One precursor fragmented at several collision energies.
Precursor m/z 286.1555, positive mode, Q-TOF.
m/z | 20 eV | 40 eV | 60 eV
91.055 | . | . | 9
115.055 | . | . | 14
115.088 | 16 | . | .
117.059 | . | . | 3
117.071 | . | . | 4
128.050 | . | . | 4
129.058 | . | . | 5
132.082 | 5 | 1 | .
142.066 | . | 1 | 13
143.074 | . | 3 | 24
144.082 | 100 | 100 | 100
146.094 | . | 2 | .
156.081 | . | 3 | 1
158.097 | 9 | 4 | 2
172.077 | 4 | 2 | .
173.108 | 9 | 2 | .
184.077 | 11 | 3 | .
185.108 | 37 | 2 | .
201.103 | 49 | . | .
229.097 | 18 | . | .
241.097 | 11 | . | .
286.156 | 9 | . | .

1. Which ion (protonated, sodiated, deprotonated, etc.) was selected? [M+H]+
2. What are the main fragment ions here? 241.097 C14H13N2O2+, 229.097 C13H13N2O2+, 201.103 C12H13N2O+, 185.108 C12H13N2+, 184.077 C12H10NO+, 144.082 C10H10N+, 143.074 C10H9N+, 142.066 C10H8N+
3. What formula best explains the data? C16H19N3O2
4. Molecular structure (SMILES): CCN1CN(C(=O)Cc2c[nH]c3c(C)cccc23)CC1=O
